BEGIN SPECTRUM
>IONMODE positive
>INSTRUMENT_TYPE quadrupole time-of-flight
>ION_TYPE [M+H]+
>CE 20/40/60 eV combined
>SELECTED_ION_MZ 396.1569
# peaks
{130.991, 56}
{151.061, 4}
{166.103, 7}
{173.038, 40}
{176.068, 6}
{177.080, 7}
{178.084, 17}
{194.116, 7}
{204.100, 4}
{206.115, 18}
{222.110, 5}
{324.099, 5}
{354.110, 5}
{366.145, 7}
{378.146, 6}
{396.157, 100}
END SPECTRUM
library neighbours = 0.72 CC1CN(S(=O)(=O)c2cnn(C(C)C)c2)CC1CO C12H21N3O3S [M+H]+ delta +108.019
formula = C16H24F3N3O3S
fragments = 206.115 C10H15F3N+, 173.038 C6H9N2O2S+, 130.991 C3H3N2O2S+
smiles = CC(C)n1cc(S(=O)(=O)N2CCC(C(F)(F)F)C3(CCOCC3)C2)cn1
